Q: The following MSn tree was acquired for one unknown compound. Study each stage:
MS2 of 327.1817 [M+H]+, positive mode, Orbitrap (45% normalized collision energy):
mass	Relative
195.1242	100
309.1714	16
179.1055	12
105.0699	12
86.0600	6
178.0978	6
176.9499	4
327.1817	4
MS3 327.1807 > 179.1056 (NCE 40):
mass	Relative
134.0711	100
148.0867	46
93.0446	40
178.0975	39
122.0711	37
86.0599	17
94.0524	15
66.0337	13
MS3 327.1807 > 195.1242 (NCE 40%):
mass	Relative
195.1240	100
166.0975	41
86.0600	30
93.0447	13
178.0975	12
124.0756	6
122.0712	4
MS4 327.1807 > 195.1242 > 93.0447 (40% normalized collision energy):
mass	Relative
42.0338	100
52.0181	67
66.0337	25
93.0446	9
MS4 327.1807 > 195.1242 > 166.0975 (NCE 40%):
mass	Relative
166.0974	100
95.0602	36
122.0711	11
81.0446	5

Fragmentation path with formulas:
C18H23N4O2+ -(C9H8O)-> C9H15N4O+ -(C4H10N2O)-> C5H5N2+
C18H23N4O2+ -(C9H8O)-> C9H15N4O+ -(CH3N)-> C8H12N3O+
1. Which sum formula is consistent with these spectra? C18H22N4O2
2. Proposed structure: O=C(CCc1ccccc1)NCc1nccc(N2CCOCC2)n1
